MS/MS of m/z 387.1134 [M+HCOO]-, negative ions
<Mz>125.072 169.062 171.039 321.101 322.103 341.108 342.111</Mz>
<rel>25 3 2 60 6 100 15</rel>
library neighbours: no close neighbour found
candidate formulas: C16H20ClFN2O3 (+1.6 ppm), C14H19FN4O3S (-2.9 ppm), C11H23ClN4O4S (+6.8 ppm); 75 CHNOPSFCl formulas within 10 ppm
formula: C16H20ClFN2O3
fragments: 341.108 C16H19ClFN2O3-, 321.101 C16H18ClN2O3-, 125.072 C6H9N2O-
rdbe: 7
smiles: O=C(N1CCCC(O)(C(N)=O)C1)C(C)(C)c1ccc(Cl)cc1F
instrument: Bruker timsTOF Pro 2
collision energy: 20 eV
ccs: 182.2
